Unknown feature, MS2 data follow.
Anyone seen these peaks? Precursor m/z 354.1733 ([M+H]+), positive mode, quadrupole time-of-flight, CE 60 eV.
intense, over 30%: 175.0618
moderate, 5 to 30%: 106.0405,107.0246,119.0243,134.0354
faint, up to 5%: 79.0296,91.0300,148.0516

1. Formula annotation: C19H20FN5O
2. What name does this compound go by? 3-(3-fluorophenyl)-3-methyl-N-{2-methyl-[1,2,4]triazolo[1,5-a]pyridin-6-yl}pyrrolidine-1-carboxamide
3. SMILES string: Fc1cccc(C2(C)CCN(C(=O)Nc3ccc4nc(C)nn4c3)C2)c1
